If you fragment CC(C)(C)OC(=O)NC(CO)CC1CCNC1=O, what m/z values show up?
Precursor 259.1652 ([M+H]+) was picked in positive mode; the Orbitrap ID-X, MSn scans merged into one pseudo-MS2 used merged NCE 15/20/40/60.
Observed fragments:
**s [30-100%]** 142.086 [C7H12NO2+] / 159.113 [C7H15N2O2+]
**m [5-30%]** 55.054 [C4H7+] / 56.049 [C3H6N+] / 57.033 [C3H5O+] / 79.054 [C6H7+] / 81.070 [C6H9+] / 96.081 [C6H10N+] / 98.060 [C5H8NO+] / 124.076 [C7H10NO+] / 125.059 [C7H9O2+]
**w [0-5%]** 41.039 [C3H5+] / 43.018 [C2H3O+] / 53.039 [C4H5+] / 69.070 [C5H9+] / 80.049 [C5H6N+] / 96.044 [C5H6NO+] / 97.065 [C6H9O+] / 141.102 [C7H13N2O+]
